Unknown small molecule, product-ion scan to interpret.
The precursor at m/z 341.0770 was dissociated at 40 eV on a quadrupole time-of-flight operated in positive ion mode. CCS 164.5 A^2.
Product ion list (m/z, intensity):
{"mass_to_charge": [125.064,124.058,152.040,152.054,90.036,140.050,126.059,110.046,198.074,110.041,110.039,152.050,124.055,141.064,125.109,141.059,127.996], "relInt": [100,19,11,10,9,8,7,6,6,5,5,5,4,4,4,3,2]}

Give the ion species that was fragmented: [M+H]+. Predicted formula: C15H14F2N2O3S. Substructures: amide, aniline nitrogen, sulfonamide, benzene ring, aryl fluoride. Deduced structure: CC(=O)Nc1cc(S(=O)(=O)Nc2cc(F)ccc2C)ccc1F. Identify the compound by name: N-{2-fluoro-5-[(5-fluoro-2-methylphenyl)sulfamoyl]phenyl}acetamide.
